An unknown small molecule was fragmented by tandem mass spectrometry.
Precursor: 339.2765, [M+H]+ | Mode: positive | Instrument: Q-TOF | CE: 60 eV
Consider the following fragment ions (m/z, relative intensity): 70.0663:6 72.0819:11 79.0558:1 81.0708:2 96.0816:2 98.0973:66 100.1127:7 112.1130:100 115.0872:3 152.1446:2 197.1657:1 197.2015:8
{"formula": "C18H34N4O2", "smiles": "CCCC(NC(N)=O)C(=O)N1CCCC(CN2CCC(C)CC2)C1"}
